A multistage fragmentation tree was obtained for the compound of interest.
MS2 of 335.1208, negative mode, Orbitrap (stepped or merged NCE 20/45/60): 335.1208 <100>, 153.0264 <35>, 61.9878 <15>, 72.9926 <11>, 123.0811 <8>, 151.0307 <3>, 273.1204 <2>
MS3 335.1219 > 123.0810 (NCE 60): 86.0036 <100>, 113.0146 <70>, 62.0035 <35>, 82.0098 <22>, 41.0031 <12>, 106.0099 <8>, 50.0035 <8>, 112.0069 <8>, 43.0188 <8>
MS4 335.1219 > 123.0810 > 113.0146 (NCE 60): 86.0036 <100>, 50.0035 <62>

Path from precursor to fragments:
C17H17F2N2O3- -(C9H6F2N2O2)-> C8H11O-
1. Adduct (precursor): [M-H]-
2. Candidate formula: C17H18F2N2O3
3. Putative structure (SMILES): N#Cc1cc(F)c(N2CCC(C3CCC(C(=O)O)O3)CC2)c(F)c1
